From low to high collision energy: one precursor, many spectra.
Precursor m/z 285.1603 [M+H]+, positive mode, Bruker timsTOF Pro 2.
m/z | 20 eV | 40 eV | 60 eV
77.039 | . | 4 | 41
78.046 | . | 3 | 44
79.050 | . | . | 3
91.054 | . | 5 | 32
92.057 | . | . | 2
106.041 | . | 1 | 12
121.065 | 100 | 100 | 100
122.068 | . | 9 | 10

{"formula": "C17H20N2O2", "smiles": "N(C)(Cc1ccc(OC)cc1)C(C(N)=O)c1ccccc1"}
